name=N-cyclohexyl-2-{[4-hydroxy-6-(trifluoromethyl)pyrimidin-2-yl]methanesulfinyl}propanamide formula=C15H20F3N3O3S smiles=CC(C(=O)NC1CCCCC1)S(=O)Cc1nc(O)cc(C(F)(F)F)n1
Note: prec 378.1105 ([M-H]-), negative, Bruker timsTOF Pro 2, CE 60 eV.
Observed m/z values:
- 65.9990;5
- 107.0258;3
- 135.0167;2 "C4H2F3N2-"
- 136.0017;30
- 176.0203;48
- 177.0282;100 "C6H4F3N2O-"
- 206.9845;29 "C6H2F3N2OS-"
